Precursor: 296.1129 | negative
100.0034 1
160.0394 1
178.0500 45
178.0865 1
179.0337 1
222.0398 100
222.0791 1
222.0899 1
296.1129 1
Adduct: [M-H]-
Formula: C14H19NO6
Smiles: c1(CC(NC(=O)OC(C)(C)C)C(=O)O)ccc(O)c(O)c1
Instrument: Orbitrap ID-X
Collision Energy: NCE 15
